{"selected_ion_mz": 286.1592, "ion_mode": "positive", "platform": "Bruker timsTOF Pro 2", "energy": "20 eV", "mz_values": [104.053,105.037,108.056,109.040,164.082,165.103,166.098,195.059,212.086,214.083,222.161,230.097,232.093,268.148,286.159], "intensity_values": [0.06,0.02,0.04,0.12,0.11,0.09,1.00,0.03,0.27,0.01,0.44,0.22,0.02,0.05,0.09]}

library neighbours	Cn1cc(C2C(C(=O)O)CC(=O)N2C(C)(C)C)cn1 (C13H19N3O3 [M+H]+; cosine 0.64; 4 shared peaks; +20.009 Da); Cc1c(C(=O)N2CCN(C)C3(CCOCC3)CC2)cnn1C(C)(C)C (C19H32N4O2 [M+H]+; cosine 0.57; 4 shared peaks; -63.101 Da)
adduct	[M+H]+
neutral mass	285.1511
formula	C13H23N3O2S
fragments	230.097 C9H16N3O2S+; 222.161 C12H20N3O+; 212.086 C9H14N3OS+; 166.098 C8H12N3O+; 165.103 C9H13N2O+; 164.082 C8H10N3O+; 109.040 C5H5N2O+; 104.053 C4H10NS+
rdbe	4
smiles	Cc1cc(C(=O)NC(C)CS(C)=O)nn1C(C)(C)C
name	1-tert-butyl-N-(1-methanesulfinylpropan-2-yl)-5-methyl-1H-pyrazole-3-carboxamide
